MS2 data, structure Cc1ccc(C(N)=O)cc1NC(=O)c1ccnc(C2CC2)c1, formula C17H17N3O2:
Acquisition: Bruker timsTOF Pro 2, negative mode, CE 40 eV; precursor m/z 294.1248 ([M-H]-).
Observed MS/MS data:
294.127 93
276.115 472
266.131 27
258.105 254
233.109 218
175.051 471
157.040 82
132.045 179
118.066 999
116.050 38
Collision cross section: 176.8
